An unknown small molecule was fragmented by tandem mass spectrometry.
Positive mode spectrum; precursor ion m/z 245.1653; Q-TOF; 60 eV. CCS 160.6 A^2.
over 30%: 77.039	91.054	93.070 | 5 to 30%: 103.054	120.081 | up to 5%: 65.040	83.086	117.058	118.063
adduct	[M+H-H2O]+
neutral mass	262.1681
precursor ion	C15H21N2O+
fragments	93.070 C7H9+; 91.054 C7H7+; 77.039 C6H5+
diagnostic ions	91.054 = benzyl/tropylium; 77.039 = phenyl
formula	C15H22N2O2
rdbe	6
groups	alcohol; urea; benzene ring
smiles	O=C(NCc1ccccc1CO)NCC1CCCC1
